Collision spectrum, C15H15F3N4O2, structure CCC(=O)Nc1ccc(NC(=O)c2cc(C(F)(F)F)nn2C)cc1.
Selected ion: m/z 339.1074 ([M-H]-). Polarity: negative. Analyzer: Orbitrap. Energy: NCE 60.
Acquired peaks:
<pre>
68.9952 = 100 [CF3-],
133.0401 = 98 [C7H5N2O-],
79.0296 = 89 [C4H3N2-],
64.0061 = 50,
189.0660 = 38,
183.0114 = 32,
105.0451 = 21
</pre>
